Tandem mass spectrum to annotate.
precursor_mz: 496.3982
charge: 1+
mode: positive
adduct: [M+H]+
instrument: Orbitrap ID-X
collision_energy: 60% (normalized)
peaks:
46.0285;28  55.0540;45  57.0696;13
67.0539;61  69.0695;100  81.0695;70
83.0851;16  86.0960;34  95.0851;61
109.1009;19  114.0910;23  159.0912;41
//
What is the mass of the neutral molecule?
495.3924
What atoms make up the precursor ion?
C29H54NO5+
Annotate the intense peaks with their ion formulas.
114.0910 C6H12NO+, 95.0851 C7H11+, 86.0960 C5H12N+, 81.0695 C6H9+, 69.0695 C5H9+, 67.0539 C5H7+, 55.0540 C4H7+, 46.0285 CH4NO+
What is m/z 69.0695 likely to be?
C5H9+
The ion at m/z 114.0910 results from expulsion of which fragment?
C23H42O4
Peaks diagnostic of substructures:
86.0960 = leucine/isoleucine immonium, 57.0696 = butyl cation
Neutral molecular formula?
C29H53NO5
Double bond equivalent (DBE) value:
4
Which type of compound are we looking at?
Organic acids and derivatives > Carboxylic acids and derivatives > Amino acids, peptides, and analogues
Detected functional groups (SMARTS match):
ester; lactone; long alkyl chain
Predicted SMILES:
CCCCCCCCCCCC(CC1OC(=O)C1CCCCCC)OC(=O)C(CC(C)C)NC=O
Structure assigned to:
orlistat
